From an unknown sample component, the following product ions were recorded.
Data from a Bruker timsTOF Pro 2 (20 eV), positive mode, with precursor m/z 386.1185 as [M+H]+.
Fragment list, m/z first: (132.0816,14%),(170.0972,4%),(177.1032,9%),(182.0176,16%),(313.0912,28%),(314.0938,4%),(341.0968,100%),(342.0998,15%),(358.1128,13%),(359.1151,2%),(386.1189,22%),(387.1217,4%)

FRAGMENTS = 341.0968 C18H15ClFN4+
FORMULA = C19H17ClFN5O
RDBE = 13
SMILES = NC(=O)C1Cc2ccccc2CN1Cc1cn(-c2ccc(F)c(Cl)c2)nn1
